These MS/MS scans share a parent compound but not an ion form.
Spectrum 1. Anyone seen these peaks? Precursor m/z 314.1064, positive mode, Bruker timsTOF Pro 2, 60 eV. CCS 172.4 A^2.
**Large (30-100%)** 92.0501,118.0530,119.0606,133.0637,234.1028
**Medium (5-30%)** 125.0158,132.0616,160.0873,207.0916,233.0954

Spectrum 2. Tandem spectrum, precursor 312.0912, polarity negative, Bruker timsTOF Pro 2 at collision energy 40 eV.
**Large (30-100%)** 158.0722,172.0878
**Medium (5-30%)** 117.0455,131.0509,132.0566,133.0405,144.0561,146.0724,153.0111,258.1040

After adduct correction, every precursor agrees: 313.0991 from 314.1064 as [M+H]+, 313.0985 from 312.0912 as [M-H]-.
Formula: C17H16ClN3O
Fragments: from the [M+H]+ precursor, 234.1028 C15H12N3+; 160.0873 C9H10N3+; 133.0637 C9H9O+; 119.0606 C7H7N2+; 118.0530 C7H6N2+
Smiles: Clc1ccccc1C1CN(c2nc3ccccc3[nH]2)CCO1
